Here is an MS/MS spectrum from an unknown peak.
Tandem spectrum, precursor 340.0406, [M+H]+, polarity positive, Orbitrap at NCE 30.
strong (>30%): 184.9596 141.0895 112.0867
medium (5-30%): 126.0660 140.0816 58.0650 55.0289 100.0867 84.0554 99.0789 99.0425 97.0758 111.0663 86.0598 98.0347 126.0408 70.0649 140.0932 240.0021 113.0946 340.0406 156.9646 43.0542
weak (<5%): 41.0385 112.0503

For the [M+H]+ case the neutral comes to 340.0406 - 1.0073 = 339.0333 Da.
The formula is C12H14BrN5O2 (+0.7 ppm, RDBE 8).
Explained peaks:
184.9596 C7H6BrO+, loss of C5H9N5O
156.9646 C6H6Br+, loss of C6H9N5O2
140.0932 C5H10N5+, loss of C7H5BrO2
126.0408 C3H4N5O+, loss of C9H11BrO
111.0663 C4H7N4+, loss of C8H8BrNO2
Here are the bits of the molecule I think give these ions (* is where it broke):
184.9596 *COc1ccc(Br)cc1
156.9646 *c1ccc(Br)cc1
111.0663 *c1nnnn1CCC
Confirmed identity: 2-(4-bromophenoxy)-N-(1-propyl-1H-tetraazol-5-yl)acetamide, C12H14BrN5O2, CCCn1nnnc1NC(=O)COc1ccc(Br)cc1
